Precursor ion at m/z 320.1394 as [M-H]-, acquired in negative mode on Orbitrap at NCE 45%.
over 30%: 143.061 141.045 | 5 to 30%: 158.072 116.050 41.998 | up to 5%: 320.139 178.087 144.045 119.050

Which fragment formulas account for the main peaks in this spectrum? 143.061 C9H7N2-, 141.045 C9H5N2-, 41.998 CNO-
From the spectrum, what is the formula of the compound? C19H19N3O2
Degree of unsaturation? 12
Functional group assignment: amide, methoxy, benzene ring, indole
Write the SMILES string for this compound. COc1ccc(CCC(=O)NN=Cc2c[nH]c3ccccc23)cc1
